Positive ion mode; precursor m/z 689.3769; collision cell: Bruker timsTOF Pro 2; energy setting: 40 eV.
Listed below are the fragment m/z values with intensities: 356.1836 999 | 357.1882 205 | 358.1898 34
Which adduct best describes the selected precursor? [2M+Na]+
What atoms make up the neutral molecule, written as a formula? C19H27NO4
Peak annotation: 356.1836 C19H27NNaO4+
